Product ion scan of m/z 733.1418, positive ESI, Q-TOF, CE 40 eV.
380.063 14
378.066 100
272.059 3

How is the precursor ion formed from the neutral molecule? [2M+Na]+. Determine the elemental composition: C15H18ClN3O3S. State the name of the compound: N-(7-chloro-1-methyl-1H-1,3-benzodiazol-2-yl)-2-(cyclopropanesulfonyl)-2-methylpropanamide. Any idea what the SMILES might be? Cn1c(NC(=O)C(C)(C)S(=O)(=O)C2CC2)nc2cccc(Cl)c21.
